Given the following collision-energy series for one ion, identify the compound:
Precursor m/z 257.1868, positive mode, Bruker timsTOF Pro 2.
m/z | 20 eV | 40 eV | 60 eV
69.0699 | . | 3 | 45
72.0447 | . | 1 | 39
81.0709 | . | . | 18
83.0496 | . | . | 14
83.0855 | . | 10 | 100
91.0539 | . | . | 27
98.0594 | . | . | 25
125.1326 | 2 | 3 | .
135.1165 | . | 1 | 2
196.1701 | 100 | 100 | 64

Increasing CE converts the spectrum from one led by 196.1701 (C12H22NO+) to one led by 83.0855 (C6H11+).
adduct	[M+H]+
fragments	196.1701 C12H22NO+; 98.0594 C5H8NO+; 91.0539 C7H7+; 83.0855 C6H11+; 83.0496 C5H7O+; 81.0709 C6H9+; 72.0447 C3H6NO+; 69.0699 C5H9+
formula	C13H24N2O3
smiles	CC1CC(C(=O)NCCOC(N)=O)CC(C)(C)C1
